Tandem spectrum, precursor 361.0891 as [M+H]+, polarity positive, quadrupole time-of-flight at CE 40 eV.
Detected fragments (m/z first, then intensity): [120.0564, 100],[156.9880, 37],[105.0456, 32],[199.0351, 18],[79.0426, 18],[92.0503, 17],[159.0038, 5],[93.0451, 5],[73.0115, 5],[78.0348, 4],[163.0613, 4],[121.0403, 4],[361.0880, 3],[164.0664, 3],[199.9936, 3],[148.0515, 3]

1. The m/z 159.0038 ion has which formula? C7H8ClS+
2. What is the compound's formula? C17H17ClN4OS
3. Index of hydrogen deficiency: 11
4. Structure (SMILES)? CC(C)Sc1cccc(Cl)c1CNc1nnc(-c2ccncc2)o1
